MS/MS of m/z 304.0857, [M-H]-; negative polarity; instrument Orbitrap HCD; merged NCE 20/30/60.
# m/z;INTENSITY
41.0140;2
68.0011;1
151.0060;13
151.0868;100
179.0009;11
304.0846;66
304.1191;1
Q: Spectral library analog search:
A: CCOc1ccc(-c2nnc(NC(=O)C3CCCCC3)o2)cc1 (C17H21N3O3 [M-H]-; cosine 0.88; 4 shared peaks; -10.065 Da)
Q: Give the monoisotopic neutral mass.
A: 305.0931
Q: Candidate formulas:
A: C15H16ClN3O2 (-0.4 ppm), C13H12FN5O3 (+1.8 ppm), C9H17F2NO8 (+2.5 ppm), C11H14F3N5S (+2.5 ppm), C10H19ClF3N3S (-3.5 ppm); 22 CHNOPSFCl formulas within 5 ppm
Q: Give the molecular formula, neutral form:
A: C15H16ClN3O2
Q: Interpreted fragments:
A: 179.0009 C8H4ClN2O-
Q: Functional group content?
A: amide; benzene ring; aryl chloride
Q: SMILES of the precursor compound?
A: C1CCCC(C(=O)Nc2nnc(-c3ccccc3Cl)o2)C1
